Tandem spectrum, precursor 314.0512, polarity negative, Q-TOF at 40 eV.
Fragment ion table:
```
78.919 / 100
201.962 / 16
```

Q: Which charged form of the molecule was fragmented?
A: [M-H]-
Q: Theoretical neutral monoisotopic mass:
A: 315.0582
Q: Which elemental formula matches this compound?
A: C12H18BrN3O2
Q: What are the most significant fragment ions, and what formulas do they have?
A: 201.962 C5H5BrN3O-; 78.919 Br-
Q: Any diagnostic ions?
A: 78.919 = bromide
Q: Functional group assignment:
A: alcohol, aryl bromide
Q: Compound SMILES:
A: Cn1ncc(NCC2(O)CCCCC2)c(Br)c1=O
